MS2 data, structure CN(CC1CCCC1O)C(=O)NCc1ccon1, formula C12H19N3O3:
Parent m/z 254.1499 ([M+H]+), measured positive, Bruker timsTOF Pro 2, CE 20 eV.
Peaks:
81.0699	182	C6H9+
88.0392	999
99.0555	377	C4H7N2O+
112.1119	241	C7H14N+
130.1229	174	C7H16NO+
138.0918	414	C8H12NO+
156.1023	800	C8H14NO2+
236.1397	316	C12H18N3O2+
Ion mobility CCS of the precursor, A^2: 155.1
